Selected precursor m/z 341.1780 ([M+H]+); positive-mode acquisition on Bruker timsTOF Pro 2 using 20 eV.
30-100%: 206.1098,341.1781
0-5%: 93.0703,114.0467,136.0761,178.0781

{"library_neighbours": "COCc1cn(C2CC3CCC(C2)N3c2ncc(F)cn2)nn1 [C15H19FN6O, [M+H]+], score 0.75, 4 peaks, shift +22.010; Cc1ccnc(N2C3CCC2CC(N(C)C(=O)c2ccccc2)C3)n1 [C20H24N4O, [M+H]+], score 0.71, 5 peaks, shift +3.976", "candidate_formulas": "C19H21FN4O (+2.3 ppm), C15H29FO5S (-3.7 ppm), C13H23F3N4O3 (-4.4 ppm), C18H29ClN2S (-9.6 ppm); 42 CHNOPSFCl formulas within 10 ppm", "formula": "C19H21FN4O", "smiles": "CN(C(=O)c1ccccc1)C1CC2CCC(C1)N2c1ncc(F)cn1"}
